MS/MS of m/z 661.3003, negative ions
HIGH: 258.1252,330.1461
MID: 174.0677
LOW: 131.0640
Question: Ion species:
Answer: [2M-H]-
Question: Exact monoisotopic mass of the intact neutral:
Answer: 331.1532
Question: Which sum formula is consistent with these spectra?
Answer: C17H21N3O4
Question: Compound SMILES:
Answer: c1cc2c(cc1C(=O)N(CCC(=O)O)CC1CCCO1)ncn2C
Question: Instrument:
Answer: Bruker timsTOF Pro 2
Question: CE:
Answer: 20/40/60 eV combined
Question: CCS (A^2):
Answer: 248.9
